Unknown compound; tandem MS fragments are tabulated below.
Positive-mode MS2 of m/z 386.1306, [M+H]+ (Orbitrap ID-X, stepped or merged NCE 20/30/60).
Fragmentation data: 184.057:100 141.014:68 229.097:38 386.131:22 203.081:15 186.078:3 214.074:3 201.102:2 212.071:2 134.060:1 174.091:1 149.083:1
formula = C20H17F2N3O3
smiles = COc1ccc(-c2ccc(=O)n(CCNC(=O)c3c(F)cccc3F)n2)cc1
